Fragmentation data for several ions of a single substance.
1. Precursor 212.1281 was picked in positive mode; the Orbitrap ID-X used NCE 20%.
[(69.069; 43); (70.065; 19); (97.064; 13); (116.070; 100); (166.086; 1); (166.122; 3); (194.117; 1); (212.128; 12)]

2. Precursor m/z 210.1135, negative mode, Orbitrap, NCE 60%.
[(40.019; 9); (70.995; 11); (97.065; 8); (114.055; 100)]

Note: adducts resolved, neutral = 211.1208 from 212.1281 as [M+H]+, 211.1208 from 210.1135 as [M-H]-.
1. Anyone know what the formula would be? C11H17NO3
2. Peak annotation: from the [M-H]- precursor, 114.055 C5H8NO2-; 97.065 C6H9O-; 40.019 C2H2N-
3. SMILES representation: O=C(O)C1CCCN1C(=O)C1CCCC1
